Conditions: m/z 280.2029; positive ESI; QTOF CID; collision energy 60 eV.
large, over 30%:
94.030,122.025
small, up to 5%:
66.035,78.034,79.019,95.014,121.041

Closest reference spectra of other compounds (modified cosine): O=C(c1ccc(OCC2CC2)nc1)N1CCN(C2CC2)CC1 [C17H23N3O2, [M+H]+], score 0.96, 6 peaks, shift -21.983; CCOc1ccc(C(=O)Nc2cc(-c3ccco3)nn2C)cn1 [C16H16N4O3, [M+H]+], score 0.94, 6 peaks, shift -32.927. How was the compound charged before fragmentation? [M+H]+. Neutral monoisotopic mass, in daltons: 279.1947. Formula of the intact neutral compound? C15H25N3O2. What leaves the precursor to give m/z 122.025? C9H22N2. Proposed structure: Oc1ccc(C(=O)NCC(C(CC)CC)N(C)C)cn1.
